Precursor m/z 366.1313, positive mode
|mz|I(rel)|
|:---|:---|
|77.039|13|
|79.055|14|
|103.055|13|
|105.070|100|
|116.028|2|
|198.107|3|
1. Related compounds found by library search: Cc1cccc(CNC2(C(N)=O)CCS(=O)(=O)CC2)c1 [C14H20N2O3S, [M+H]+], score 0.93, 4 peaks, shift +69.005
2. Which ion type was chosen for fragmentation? [M+H]+
3. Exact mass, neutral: 365.1232
4. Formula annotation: C17H23N3O2S2
5. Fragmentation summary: 105.070 C8H9+; 103.055 C8H7+; 79.055 C6H7+
6. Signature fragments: 77.039 = phenyl
7. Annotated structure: Cc1ccccc1CS(=O)(=O)Nc1nnc(CC2CCCCC2)s1
8. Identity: N-[5-(cyclohexylmethyl)-1,3,4-thiadiazol-2-yl]-1-(2-methylphenyl)methanesulfonamide
9. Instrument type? Bruker timsTOF Pro 2
10. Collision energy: 60 eV
11. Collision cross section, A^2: 183.0
